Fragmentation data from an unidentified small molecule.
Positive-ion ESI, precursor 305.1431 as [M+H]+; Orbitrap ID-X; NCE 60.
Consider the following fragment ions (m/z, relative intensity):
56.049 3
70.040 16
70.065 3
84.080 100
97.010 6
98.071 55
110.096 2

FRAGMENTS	98.071 C4H8N3+; 97.010 C5H5S+; 84.080 C5H10N+; 70.065 C4H8N+; 70.040 C2H4N3+; 56.049 C3H6N+
DIAGNOSTIC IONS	84.080 = tetrahydropyridinium (piperidine type)
FORMULA	C15H20N4OS
SMILES	CCn1cnnc1C1CCCCN1C(=O)Cc1ccsc1
NAME	1-[2-(4-ETHYL-4H-1,2,4-TRIAZOL-3-YL)PIPERIDIN-1-YL]-2-(THIOPHEN-3-YL)ETHAN-1-ONE
